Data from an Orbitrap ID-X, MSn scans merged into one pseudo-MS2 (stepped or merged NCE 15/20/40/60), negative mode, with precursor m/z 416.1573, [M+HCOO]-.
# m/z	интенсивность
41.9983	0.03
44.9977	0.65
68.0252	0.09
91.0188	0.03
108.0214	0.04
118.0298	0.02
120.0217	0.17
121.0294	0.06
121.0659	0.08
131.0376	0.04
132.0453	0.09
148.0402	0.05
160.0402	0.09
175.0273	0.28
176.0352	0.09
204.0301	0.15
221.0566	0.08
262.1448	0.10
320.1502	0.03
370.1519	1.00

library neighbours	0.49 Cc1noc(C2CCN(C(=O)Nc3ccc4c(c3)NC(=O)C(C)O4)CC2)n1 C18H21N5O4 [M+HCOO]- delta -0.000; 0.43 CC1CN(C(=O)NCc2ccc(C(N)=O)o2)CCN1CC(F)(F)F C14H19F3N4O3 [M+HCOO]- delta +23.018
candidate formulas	C18H21N5O4 (-0.7 ppm), C12H27Cl2N7O2 (-3.3 ppm), C15H27F2NO5S (+3.5 ppm), C15H22FN5O5 (-3.8 ppm), C11H26FN7O2S2 (+4.7 ppm); 34 CHNOPSFCl formulas within 5 ppm
formula	C18H21N5O4
neutral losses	CH2O2 (formic acid from the adduct) to 370.1519
rdbe	11
groups	amide, benzene ring, piperidine
smiles	O=C(NCC(=O)N1CCC(Cn2ccnn2)CC1)c1ccc2c(c1)OCO2
